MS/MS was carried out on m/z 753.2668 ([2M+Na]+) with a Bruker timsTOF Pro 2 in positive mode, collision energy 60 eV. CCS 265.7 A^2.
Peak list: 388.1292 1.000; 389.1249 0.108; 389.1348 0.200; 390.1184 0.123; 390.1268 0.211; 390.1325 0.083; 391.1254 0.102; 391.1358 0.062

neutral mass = 365.1394
formula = C19H24ClNO4
rdbe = 8
